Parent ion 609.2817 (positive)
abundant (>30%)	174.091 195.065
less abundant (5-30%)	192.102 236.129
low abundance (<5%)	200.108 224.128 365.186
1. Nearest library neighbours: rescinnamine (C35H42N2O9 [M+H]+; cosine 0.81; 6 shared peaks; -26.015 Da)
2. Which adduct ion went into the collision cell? [M+H]+
3. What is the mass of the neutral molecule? 608.2734
4. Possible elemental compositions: C33H40N2O9 (+1.7 ppm), C26H44Cl2F2N8S (-1.7 ppm), C25H50ClFN2O7S2 (+2.0 ppm), C29H45ClF3N2O4P (-2.2 ppm); 282 CHNOPSFCl formulas within 5 ppm
5. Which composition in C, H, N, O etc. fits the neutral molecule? C33H40N2O9
6. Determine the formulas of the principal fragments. 236.129 C13H18NO3+; 224.128 C12H18NO3+; 195.065 C10H11O4+; 192.102 C11H14NO2+; 174.091 C11H12NO+
7. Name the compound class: Alkaloids and derivatives > Yohimbine alkaloids
8. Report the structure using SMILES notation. COC(=O)C1C2CC3c4[nH]c5cc(OC)ccc5c4CCN3CC2CC(OC(=O)c2cc(OC)c(OC)c(OC)c2)C1OC
9. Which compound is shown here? reserpine
10. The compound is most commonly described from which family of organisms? Apocynaceae
11. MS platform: Orbitrap ID-X
12. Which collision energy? NCE 45%
